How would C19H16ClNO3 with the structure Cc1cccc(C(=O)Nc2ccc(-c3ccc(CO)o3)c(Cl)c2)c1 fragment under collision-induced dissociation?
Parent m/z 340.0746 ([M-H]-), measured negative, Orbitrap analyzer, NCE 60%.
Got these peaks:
41.998 40
155.037 31
156.045 19
174.011 18
182.024 16
184.040 24
190.006 18
191.014 87
205.005 16
218.001 100
232.076 13
268.053 21
274.087 13
280.052 17
282.068 15
294.069 54
296.047 20
310.063 15
322.063 95
340.074 15
